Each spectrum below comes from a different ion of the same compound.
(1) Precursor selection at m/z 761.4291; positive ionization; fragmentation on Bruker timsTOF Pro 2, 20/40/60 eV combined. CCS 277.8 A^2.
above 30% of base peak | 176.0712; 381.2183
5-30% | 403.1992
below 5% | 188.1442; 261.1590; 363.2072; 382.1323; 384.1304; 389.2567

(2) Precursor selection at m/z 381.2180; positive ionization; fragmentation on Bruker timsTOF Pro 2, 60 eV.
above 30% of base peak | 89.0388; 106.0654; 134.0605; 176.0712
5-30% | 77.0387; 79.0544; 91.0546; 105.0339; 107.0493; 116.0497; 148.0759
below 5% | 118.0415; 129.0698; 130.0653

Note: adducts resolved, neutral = 380.2109 from 761.4291 as [2M+H]+, 380.2107 from 381.2180 as [M+H]+.
Which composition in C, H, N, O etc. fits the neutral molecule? C23H28N2O3
Annotate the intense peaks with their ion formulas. from the [2M+H]+ precursor, 381.2183 C23H29N2O3+, 188.1442 C13H18N+, 176.0712 C10H10NO2+
Putative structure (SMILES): CC(=O)NCc1ccc(C(=O)N2CCCC(CO)(Cc3ccccc3)C2)cc1
